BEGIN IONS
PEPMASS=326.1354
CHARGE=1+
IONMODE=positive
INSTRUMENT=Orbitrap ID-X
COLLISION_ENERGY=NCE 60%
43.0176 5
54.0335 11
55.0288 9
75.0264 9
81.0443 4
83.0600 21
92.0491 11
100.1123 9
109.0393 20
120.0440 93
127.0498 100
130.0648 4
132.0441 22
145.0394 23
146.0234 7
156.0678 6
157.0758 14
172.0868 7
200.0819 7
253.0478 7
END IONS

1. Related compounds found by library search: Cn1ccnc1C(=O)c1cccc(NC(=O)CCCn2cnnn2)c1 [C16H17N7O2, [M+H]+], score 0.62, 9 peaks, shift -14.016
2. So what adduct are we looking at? [M+H]+
3. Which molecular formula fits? C15H15N7O2
4. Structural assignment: Cn1ccnc1C(=O)c1ccc(NC(=O)CCn2cnnn2)cc1
